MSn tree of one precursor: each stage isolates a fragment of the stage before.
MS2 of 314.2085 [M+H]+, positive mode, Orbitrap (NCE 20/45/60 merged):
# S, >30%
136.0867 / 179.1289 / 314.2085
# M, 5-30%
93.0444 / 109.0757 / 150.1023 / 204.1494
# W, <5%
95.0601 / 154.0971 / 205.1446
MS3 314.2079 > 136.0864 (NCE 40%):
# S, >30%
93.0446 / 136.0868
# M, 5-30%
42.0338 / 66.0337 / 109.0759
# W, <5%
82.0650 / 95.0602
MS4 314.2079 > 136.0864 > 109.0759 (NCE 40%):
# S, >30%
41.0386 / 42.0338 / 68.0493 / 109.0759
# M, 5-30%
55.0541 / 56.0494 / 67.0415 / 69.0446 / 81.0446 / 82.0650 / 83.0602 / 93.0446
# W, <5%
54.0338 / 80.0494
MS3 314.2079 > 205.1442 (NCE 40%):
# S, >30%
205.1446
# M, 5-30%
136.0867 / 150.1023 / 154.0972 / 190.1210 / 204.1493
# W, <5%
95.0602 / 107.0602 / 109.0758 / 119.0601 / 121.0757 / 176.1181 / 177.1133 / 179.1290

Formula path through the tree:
C16H24N7+ -(C9H14N4)-> C7H10N3+ -(CHN)-> C6H9N2+
C16H24N7+ -(C5H7N3)-> C11H17N4+
Formula: C16H23N7
Smiles: Cc1cc(N(C)C)nc(N2CCN(c3nccnc3C)CC2)n1
